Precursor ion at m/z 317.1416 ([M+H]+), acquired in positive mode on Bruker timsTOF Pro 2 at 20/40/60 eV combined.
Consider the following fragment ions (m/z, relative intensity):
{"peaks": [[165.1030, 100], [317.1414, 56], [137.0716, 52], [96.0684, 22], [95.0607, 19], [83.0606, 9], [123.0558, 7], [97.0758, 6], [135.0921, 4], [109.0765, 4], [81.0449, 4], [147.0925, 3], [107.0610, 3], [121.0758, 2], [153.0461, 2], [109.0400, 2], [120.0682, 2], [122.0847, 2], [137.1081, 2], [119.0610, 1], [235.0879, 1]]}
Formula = C16H17FN4O2
Name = 5-fluoro-N-[(2S,3S)-2-(1-methyl-1H-imidazol-2-yl)oxan-3-yl]-1,3-benzoxazol-2-amine
Smiles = c1cc2oc(NC3CCCOC3c3nccn3C)nc2cc1F
